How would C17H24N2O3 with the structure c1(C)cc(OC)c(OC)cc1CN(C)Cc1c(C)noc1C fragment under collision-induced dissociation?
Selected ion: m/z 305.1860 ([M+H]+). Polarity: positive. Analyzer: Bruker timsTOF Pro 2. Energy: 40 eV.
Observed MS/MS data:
strong (>30%): 165.092 [C10H13O2+]
medium (5-30%): 82.065 [C5H8N+] 107.050 [C7H7O+] 110.062 [C6H8NO+] 121.065 [C8H9O+] 122.073 [C8H10O+] 150.070 [C9H10O2+]
Ion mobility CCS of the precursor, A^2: 165.7
